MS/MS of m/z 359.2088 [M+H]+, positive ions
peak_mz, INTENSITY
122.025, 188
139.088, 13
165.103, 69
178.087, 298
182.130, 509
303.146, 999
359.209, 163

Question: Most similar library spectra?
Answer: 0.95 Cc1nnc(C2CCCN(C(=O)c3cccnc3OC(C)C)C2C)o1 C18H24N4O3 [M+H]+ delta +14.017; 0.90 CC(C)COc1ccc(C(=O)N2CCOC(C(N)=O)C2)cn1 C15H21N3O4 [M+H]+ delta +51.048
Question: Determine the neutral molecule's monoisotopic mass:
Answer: 358.2005
Question: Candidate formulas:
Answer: C19H26N4O3 (+2.9 ppm), C15H31FO8 (+3.4 ppm), C14H26F4N4O2 (+6.5 ppm), C14H24F2N8O (-7.2 ppm), C16H27F5N2O (-7.9 ppm); 44 CHNOPSFCl formulas within 10 ppm
Question: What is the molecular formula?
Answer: C19H26N4O3
Question: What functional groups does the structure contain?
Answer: amide, pyridine, piperidine
Question: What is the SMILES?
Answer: Cc1nnc(C2CCCN(C(=O)c3cccnc3OCC(C)C)C2C)o1
Question: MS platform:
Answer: Bruker timsTOF Pro 2
Question: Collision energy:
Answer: 20 eV
Question: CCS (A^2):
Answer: 185.8
